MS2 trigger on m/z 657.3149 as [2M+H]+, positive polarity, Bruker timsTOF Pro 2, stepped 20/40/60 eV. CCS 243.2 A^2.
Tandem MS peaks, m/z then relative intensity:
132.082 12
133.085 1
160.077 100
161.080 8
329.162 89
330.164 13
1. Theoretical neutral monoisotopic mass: 328.1535
2. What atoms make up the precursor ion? C34H41N8O6+
3. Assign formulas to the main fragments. 329.162 C17H21N4O3+, 160.077 C10H10NO+, 132.082 C9H10N+
4. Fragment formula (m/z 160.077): C10H10NO+
5. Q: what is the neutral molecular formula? C17H20N4O3
6. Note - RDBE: 10
7. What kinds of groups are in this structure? amide, alcohol, aniline nitrogen, benzene ring, pyrrolidine
8. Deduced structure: Cc1noc(C2CC(O)CN2C(=O)c2ccc3c(c2)N(C)CC3)n1
